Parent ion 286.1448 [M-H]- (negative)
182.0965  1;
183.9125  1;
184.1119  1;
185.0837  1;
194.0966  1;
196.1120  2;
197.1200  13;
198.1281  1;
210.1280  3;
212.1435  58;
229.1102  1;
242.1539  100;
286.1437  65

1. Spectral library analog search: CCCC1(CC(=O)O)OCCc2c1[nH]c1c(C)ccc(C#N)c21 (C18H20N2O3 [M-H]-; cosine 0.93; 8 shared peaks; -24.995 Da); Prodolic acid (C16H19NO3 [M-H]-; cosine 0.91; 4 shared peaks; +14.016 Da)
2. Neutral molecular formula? C17H21NO3
3. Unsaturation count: 8
4. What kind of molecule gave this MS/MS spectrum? Organoheterocyclic compounds > Indoles and derivatives > Indolyl carboxylic acids and derivatives
5. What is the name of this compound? etodolac
6. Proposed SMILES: c1cc(CC)c2[nH]c3c(c2c1)CCOC3(CC)CC(=O)O
7. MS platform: Orbitrap ID-X
8. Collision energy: NCE 20/30/60 merged
